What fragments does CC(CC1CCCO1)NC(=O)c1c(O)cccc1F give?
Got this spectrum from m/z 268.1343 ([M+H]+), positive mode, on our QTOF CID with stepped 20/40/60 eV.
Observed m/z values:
major (over 30%): m/z 139.0196 156.0462 268.1351
moderate (5 to 30%): m/z 71.0502 83.0301 95.0860 130.1233 182.0620
CCS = 157.3
